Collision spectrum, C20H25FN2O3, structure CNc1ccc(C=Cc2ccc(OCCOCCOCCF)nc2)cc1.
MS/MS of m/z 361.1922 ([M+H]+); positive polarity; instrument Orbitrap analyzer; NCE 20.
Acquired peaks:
strong (>30%): 135.0814 [C6H12FO2+] 227.1176 [C14H15N2O+] 253.1331 [C16H17N2O+] 361.1918 [C20H26FN2O3+]
medium (5-30%): 45.0334 [C2H5O+] 91.0551 [C4H8FO+] 212.0940 [C13H12N2O+] 346.1686 [C19H23FN2O3+]
